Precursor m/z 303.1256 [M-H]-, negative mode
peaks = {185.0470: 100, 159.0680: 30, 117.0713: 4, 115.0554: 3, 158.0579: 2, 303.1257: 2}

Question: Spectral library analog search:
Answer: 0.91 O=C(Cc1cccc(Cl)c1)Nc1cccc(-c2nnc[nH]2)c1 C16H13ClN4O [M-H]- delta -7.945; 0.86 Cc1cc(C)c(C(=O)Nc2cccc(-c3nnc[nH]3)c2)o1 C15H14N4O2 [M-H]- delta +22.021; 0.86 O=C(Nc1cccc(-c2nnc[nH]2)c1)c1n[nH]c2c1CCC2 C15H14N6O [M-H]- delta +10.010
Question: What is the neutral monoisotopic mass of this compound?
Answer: 304.1324
Question: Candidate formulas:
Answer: C10H18ClFN8 (+0.6 ppm), C18H16N4O (+1.5 ppm), C8H14F2N10O (+2.8 ppm), C18H24S2 (+3.1 ppm), C10H20F4N4S (-5.3 ppm); 35 CHNOPSFCl formulas within 10 ppm
Question: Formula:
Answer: C18H16N4O
Question: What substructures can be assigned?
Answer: amide, benzene ring, pyridine, pyrazole
Question: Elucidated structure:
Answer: O=C(Nc1cc(-c2ccncc2)n[nH]1)C1(c2ccccc2)CC1
Question: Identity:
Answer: 1-phenyl-N-[3-(pyridin-4-yl)-1H-pyrazol-5-yl]cyclopropane-1-carboxamide
Question: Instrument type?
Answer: Bruker timsTOF Pro 2
Question: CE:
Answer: 40 eV
Question: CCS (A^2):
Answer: 179.2
